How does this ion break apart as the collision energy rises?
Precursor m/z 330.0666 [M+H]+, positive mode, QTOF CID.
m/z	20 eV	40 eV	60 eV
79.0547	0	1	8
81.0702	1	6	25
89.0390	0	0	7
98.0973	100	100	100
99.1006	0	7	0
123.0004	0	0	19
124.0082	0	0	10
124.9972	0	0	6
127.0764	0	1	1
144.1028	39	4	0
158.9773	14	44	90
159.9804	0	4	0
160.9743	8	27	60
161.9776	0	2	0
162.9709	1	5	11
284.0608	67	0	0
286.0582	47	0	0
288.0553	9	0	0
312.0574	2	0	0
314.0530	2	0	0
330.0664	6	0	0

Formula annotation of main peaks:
284.0608 C14H16Cl2NO+, 158.9773 C7H5Cl2+, 144.1028 C7H14NO2+, 124.0082 C7H5Cl+, 123.0004 C7H4Cl+, 98.0973 C6H12N+, 81.0702 C6H9+
Molecular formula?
C15H17Cl2NO3
Structure, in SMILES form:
O=C(Cc1c(Cl)cccc1Cl)NC1(C(=O)O)CCCCC1
